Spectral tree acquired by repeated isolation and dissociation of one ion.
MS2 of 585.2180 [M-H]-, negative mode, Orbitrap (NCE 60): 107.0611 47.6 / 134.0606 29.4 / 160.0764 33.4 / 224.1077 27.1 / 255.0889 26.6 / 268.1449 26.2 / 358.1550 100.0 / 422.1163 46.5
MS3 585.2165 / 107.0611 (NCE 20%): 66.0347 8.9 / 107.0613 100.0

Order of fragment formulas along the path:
C32H33N4O5S-, minus C26H26N2O5S gives C6H7N2-
FORMULA: C32H34N4O5S
SMILES: COc1ccc(-c2cccc(C(=O)N(C)C)c2)cc1S(=O)(=O)Nc1cccc(NCCNC(=O)c2cccc(C)c2)c1
NAME: Orexin 2 Receptor Agonist
